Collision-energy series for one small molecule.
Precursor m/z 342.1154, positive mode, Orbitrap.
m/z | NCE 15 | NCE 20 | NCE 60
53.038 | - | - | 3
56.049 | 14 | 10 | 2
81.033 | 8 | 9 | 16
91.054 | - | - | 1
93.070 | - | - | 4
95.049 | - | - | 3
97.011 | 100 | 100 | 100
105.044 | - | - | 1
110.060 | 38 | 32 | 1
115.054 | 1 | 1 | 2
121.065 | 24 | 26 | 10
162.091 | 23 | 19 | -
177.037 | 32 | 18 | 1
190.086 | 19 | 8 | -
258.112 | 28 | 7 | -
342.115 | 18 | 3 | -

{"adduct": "[M+H]+", "fragments": "258.112 C15H16NO3+; 190.086 C11H12NO2+; 177.037 C10H9OS+; 162.091 C10H12NO+; 121.065 C8H9O+; 110.060 C6H8NO+; 97.011 C5H5S+; 81.033 C5H5O+", "formula": "C19H19NO3S", "smiles": "CC(Oc1ccccc1)C(=O)N(Cc1ccoc1)Cc1cccs1"}
